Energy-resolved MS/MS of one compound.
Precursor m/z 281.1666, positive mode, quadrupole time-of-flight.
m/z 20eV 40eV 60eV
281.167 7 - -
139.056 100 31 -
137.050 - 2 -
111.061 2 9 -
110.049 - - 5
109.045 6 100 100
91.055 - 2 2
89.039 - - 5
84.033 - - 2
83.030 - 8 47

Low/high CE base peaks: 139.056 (C8H8FO+) / 109.045 (C7H6F+).
adduct	[M+H]+
formula	C15H21FN2O2
smiles	COc1ccc(F)cc1CNC1CCN(C(C)=O)CC1
name	1-(4-{[(5-fluoro-2-methoxyphenyl)methyl]amino}piperidin-1-yl)ethan-1-one
